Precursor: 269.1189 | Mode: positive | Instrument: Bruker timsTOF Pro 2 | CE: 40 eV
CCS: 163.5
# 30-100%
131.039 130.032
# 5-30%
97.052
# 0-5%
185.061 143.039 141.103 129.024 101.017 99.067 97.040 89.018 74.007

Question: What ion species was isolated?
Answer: [M+H]+
Question: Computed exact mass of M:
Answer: 268.1106
Question: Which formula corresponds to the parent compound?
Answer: C10H16N6OS
Question: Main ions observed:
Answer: 143.039 C4H7N4S+, 131.039 C3H7N4S+, 101.017 C3H5N2S+, 99.067 C3H7N4+, 97.052 C3H5N4+
Question: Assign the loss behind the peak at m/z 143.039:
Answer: C6H10N2O
Question: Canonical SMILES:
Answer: CCCCc1nc(CSc2nnc(N)n2C)no1
